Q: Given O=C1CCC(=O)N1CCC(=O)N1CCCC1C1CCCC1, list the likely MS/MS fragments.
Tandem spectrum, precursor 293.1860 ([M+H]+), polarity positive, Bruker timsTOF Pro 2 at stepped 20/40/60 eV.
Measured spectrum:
- 81.071 = 9
- 84.045 = 2
- 112.040 = 5
- 123.118 = 4
- 126.056 = 8
- 140.144 = 23
- 154.051 = 67
- 293.186 = 100
Collision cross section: 171.7
